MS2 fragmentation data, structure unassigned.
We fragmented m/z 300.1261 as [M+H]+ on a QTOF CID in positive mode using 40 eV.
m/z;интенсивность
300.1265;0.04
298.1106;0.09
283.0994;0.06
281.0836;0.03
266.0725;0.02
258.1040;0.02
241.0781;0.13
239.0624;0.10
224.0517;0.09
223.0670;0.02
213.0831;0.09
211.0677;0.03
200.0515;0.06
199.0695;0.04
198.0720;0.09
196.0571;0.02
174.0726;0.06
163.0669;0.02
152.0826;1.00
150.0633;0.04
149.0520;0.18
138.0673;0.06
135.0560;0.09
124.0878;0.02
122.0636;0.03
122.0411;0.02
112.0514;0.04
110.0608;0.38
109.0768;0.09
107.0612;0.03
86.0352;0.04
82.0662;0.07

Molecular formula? C15H14FN5O
Give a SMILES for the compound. N#Cc1cc(F)ccc1N1CCC(c2cc(O)nc(N)n2)C1
Name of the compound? 2-[3-(2-amino-6-hydroxypyrimidin-4-yl)pyrrolidin-1-yl]-5-fluorobenzonitrile
